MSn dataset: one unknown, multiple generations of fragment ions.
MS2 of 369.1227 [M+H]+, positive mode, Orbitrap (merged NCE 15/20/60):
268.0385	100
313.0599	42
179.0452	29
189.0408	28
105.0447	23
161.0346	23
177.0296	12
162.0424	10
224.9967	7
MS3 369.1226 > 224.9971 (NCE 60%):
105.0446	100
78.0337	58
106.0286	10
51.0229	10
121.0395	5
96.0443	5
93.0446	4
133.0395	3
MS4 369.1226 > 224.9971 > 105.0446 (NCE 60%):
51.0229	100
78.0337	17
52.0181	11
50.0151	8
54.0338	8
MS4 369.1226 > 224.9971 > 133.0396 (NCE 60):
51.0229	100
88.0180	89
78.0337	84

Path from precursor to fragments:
C15H21N4O5S+ -(C7H16N2O)-> C8H5N2O4S+ -(CO3S)-> C7H5N2O+
- Assigned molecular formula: C15H20N4O5S
- SMILES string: CC(NS(=O)(=O)c1ccc2[nH]c(=O)c(=O)[nH]c2c1)C(=O)NC(C)(C)C
